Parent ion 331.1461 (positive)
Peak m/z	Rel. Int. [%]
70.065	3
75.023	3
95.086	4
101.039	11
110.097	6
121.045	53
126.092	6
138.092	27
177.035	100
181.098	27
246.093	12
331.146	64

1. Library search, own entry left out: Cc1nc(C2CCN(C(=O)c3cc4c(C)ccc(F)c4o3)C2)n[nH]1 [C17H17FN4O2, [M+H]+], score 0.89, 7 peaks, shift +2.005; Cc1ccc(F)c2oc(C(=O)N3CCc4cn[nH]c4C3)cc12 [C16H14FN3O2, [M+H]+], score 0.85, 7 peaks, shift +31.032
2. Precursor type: [M+H]+
3. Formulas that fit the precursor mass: C20H23ClO2 (+0.5 ppm), C18H19FN2O3 (+2.6 ppm), C13H19F5N2O2 (+6.5 ppm); 61 CHNOPSFCl formulas within 10 ppm
4. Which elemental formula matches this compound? C18H19FN2O3
5. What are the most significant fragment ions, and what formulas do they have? 246.093 C14H13FNO2+, 177.035 C10H6FO2+, 126.092 C7H12NO+, 121.045 C8H6F+, 110.097 C7H12N+, 101.039 C8H5+, 95.086 C7H11+, 70.065 C4H8N+
6. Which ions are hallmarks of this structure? 70.065 = pyrrolinium (proline/pyrrolidine immonium)
7. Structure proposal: Cc1ccc(F)c2oc(C(=O)N3CCC(N4CCCC4=O)C3)cc12
8. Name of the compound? 1'-(7-fluoro-4-methyl-1-benzofuran-2-carbonyl)-[1,3'-bipyrrolidin]-2-one
9. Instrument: Bruker timsTOF Pro 2
10. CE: 20/40/60 eV combined
11. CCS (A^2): 177.1
